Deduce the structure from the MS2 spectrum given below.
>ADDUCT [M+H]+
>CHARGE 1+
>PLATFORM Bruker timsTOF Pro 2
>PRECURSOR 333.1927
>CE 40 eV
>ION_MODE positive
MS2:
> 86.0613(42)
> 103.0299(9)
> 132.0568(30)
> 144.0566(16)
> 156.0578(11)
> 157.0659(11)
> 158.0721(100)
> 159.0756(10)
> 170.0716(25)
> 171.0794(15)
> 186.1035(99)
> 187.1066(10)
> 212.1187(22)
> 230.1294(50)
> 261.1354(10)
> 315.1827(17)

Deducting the [M+H]+ adduct from the precursor gives 333.1927 - 1.0073 = 332.1854 Da.
formula_candidates=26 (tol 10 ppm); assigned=C17H24N4O3; error=+1.8 ppm; rdbe=8
With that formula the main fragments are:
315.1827 C17H23N4O2+, loss of water (H2O)
230.1294 C13H16N3O+, loss of C4H9NO2
212.1187 C13H14N3+, loss of C4H11NO3
186.1035 C11H12N3+, loss of C6H13NO3
170.0716 C10H8N3+, loss of C7H17NO3
158.0721 C9H8N3+, loss of C8H17NO3
144.0566 C8H6N3+, loss of C9H19NO3
132.0568 C7H6N3+, loss of C10H19NO3
86.0613 C4H8NO+, loss of C13H17N3O2
Likely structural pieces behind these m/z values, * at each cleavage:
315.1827 *C(COCC(=O)N(C)C)CN(CC(*)(C)C)c1cc(C#N)ccn1
230.1294 *CC1CN(c2cc(C#N)ccn2)CC(C)(C)O1
186.1035 *CN(CC(*)(C)C)c1cc(C#N)ccn1
170.0716 *N(CC(*)(C)C)c1cc(C#N)ccn1
With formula C17H24N4O3, the structure that explains the spectrum is CN(C)C(=O)COCC1CN(c2cc(C#N)ccn2)CC(C)(C)O1.
